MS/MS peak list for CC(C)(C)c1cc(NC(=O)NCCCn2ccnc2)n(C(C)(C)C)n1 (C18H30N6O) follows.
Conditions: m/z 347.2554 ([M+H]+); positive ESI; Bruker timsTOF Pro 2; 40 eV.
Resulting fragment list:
<peaks>
pico 140.119 intens. 6 "C7H14N3+";
pico 152.083 intens. 13 "C7H10N3O+";
pico 166.098 intens. 100 "C8H12N3O+";
pico 195.124 intens. 25 "C9H15N4O+";
pico 223.156 intens. 92 "C11H19N4O+"
</peaks>
